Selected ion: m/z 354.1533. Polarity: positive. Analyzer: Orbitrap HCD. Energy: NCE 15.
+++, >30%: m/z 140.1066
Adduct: [M+H]+
Candidate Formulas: C16H18F3N5O (-0.9 ppm), C15H25F2NO4S (-3.4 ppm), C13H27N3O4S2 (+4.9 ppm); 27 CHNOPSFCl formulas within 5 ppm
Formula: C16H18F3N5O
Rdbe: 9
Groups: tertiary amine, benzene ring, morpholine, trifluoromethyl
Smiles: FC(F)(F)c1ccc(-n2nnnc2CN2CCOC3(CCC3)C2)cc1
